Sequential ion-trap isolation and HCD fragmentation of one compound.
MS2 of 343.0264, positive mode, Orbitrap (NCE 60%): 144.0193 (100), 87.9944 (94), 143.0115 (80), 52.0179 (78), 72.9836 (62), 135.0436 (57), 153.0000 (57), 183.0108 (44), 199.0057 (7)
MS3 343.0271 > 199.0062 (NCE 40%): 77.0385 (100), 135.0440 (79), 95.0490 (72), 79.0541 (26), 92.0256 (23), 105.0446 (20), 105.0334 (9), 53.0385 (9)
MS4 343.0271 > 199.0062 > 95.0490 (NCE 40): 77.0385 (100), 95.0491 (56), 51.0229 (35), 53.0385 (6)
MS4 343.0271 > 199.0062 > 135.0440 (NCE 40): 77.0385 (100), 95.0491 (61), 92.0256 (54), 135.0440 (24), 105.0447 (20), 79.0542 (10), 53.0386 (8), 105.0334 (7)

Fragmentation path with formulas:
C12H12ClN4O4S+ -(C4H5ClN4)-> C8H7O4S+ -(C2O3S)-> C6H7O+
C12H12ClN4O4S+ -(C4H5ClN4)-> C8H7O4S+ -(O2S)-> C8H7O2+
Adduct: [M+H]+
Formula: C12H11ClN4O4S
Smiles: COC(=O)c1ccccc1S(=O)(=O)NNc1ccc(Cl)nn1
